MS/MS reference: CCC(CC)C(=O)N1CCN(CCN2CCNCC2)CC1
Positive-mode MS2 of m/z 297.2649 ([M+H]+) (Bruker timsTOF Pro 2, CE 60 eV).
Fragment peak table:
70.0664 9
71.0868 6
82.0663 3
83.0616 15
84.0692 24
84.0818 62
97.0772 4
98.0842 11
113.1080 100
124.0765 11
168.1389 20
Ion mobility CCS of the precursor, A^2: 172.3
